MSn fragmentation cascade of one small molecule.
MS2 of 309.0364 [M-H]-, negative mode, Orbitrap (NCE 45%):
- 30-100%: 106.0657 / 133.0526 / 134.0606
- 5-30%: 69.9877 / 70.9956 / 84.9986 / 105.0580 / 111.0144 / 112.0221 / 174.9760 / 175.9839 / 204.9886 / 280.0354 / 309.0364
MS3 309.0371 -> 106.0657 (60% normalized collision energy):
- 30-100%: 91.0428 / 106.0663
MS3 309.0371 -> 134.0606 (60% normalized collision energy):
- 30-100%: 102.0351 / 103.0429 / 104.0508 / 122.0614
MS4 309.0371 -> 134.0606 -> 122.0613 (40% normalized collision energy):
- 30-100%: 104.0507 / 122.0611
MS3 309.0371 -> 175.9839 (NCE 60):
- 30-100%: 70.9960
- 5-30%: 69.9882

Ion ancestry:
C13H13N2O3S2- -(C6H5NO3S2)-> C7H8N-
C13H13N2O3S2- -(C5H5NO2S2)-> C8H8NO- -(C)-> C7H8NO-
C13H13N2O3S2- -(C8H7NO)-> C5H6NO2S2-
Composition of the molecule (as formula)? C13H14N2O3S2
Any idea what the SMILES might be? Cc1nc(C)c(S(=O)(=O)Nc2ccc3c(c2)COC3)s1
